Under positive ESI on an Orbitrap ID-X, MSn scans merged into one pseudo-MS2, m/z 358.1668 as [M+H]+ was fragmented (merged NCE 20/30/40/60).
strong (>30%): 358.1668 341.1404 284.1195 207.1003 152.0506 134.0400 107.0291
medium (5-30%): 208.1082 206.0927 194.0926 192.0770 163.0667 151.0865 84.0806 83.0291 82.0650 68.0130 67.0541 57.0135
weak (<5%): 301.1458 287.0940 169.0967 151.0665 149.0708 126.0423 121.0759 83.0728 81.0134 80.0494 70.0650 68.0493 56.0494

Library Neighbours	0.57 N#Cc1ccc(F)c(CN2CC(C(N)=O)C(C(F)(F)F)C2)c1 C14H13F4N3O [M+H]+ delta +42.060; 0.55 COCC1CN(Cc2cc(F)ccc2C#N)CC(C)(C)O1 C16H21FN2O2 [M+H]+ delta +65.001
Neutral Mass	357.1601
Formula	C18H20FN5O2
Diagnostic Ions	84.0806 = tetrahydropyridinium (piperidine type)
Class	Benzene and substituted derivatives / Benzonitriles
Groups	primary amine; nitrile; benzene ring; piperidine; pyrimidine; aryl fluoride
Smiles	Cn1c(=O)cc(N2CCCC(N)C2)n(Cc2cc(F)ccc2C#N)c1=O
Name	Trelagliptin
